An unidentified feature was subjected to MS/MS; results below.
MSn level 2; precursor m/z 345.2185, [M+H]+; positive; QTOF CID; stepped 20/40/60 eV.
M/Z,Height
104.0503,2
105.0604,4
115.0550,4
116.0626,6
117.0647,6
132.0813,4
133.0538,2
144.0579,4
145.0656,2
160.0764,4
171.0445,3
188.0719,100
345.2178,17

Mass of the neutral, [M+H]+ basis: 345.2185 - 1.0073 = 344.2112 Da
26 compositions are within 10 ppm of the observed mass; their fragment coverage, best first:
C20H28N2O3 +3.6 ppm, 93%
C13H28N8OS +1.6 ppm, 90%
C15H29ClN6O +6.1 ppm, 82%
Fragment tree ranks C20H28N2O3 first (+3.6 ppm, RDBE 8).
Annotated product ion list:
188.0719 C11H10NO2+, loss of C9H19NO
144.0579 C10H8O+, loss of C10H21N2O2
132.0813 C9H10N+, loss of C11H19NO3
116.0626 C9H8+, loss of C11H21N2O3
115.0550 C9H7+, loss of C11H22N2O3
Here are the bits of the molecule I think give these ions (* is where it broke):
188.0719 *C(=O)c1ccc2c(c1)CCCC(=O)N2
Verdict: CC(C)(C)C1CCN(C(=O)c2ccc3c(c2)CCCC(=O)N3)CCO1 (formula C20H28N2O3).
